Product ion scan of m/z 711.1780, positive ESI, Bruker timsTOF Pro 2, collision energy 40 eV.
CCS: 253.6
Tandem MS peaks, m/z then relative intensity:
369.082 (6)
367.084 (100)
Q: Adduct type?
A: [2M+Na]+
Q: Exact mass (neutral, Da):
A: 344.0939
Q: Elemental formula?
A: C15H18ClFN2O4
